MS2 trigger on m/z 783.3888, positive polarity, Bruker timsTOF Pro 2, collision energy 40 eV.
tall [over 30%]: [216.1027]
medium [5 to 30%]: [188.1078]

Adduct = [2M+H]+
Neutral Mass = 391.1896
Formula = C23H25N3O3
Smiles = O=C1CCCc2cc(NC(=O)C(c3ccccc3)N3CCCCC3=O)ccc2N1
Name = N-(2-oxo-2,3,4,5-tetrahydro-1H-1-benzazepin-7-yl)-2-(2-oxopiperidin-1-yl)-2-phenylacetamide
